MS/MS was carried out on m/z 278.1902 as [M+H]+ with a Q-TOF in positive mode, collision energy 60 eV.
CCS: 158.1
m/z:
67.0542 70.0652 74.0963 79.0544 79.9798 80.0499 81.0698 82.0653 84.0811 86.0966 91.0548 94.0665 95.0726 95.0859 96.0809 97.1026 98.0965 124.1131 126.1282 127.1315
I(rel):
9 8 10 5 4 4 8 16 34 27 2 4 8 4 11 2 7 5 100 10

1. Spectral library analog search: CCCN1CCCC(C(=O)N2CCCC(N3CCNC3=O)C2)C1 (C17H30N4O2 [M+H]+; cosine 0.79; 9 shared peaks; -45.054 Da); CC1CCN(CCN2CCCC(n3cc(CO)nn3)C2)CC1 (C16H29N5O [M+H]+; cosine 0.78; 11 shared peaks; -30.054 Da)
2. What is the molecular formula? C12H27N3O2S
3. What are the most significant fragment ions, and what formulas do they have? 126.1282 C8H16N+; 86.0966 C5H12N+; 84.0811 C5H10N+
4. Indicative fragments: 84.0811 = tetrahydropyridinium (piperidine type)
5. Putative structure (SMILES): CCN(CC)CCCC1CCN(S(N)(=O)=O)CC1
6. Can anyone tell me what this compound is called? 4-[3-(diethylamino)propyl]piperidine-1-sulfonamide
